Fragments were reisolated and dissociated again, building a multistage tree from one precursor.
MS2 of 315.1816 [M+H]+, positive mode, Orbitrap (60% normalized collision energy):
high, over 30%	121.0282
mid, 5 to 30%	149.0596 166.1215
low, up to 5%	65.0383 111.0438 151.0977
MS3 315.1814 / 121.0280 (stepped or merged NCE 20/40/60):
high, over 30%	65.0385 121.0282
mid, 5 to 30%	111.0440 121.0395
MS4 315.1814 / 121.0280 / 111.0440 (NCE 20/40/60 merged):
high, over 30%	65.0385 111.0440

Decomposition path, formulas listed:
C17H23N4O2+, minus C10H18N4 gives C7H5O2+
Q: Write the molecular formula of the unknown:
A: C17H22N4O2
Q: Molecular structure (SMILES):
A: CCOc1ccc(C(=O)NCc2cc(C)nc(N(C)C)n2)cc1
